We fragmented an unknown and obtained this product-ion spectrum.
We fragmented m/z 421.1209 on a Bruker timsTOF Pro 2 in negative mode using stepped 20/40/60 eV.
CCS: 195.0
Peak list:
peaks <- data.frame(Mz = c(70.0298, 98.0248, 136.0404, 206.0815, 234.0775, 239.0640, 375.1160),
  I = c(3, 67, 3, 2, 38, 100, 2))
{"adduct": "[M+HCOO]-", "formula": "C19H18F2N2O4", "smiles": "COc1cc(CNC(=O)C2CC(=O)N(c3cc(F)cc(F)c3)C2)ccc1O"}
